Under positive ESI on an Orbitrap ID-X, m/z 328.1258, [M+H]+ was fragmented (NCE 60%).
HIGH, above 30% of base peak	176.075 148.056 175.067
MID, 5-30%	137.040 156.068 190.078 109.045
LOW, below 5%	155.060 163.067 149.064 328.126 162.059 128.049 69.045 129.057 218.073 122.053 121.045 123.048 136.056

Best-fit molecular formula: C18H15F2N3O. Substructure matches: amide, benzene ring, imidazole, aryl fluoride. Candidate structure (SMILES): Cc1ccc(F)cc1C(=O)NCc1ccc(-n2ccnc2)c(F)c1.
